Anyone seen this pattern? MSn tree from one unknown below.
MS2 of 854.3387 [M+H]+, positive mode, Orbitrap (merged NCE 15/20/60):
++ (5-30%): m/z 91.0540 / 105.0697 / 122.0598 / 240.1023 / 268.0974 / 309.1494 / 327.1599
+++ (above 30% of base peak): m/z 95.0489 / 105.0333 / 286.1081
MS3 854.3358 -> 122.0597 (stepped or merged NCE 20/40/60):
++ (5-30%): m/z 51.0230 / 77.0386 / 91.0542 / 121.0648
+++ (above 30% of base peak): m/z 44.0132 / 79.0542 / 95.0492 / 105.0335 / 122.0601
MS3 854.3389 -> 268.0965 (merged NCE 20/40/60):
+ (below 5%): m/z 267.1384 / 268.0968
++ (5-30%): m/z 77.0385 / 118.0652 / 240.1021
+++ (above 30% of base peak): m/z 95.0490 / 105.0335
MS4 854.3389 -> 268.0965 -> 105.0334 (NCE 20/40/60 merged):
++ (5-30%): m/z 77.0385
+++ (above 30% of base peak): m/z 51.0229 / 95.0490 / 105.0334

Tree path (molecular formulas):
C47H52NO14+ -(C40H44O13)-> C7H8NO+
C47H52NO14+ -(C31H38O11)-> C16H14NO3+ -(C9H9NO2)-> C7H5O+
Q: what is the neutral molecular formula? C47H51NO14
Please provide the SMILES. O(C(=O)c1ccccc1)C1C2C3(OC(C)=O)COC3CC(O)C2(C)C(=O)C(OC(C)=O)C2=C(C)C(OC(=O)C(O)C(NC(=O)c3ccccc3)c3ccccc3)CC1(O)C2(C)C
Compound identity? 7-Epitaxol
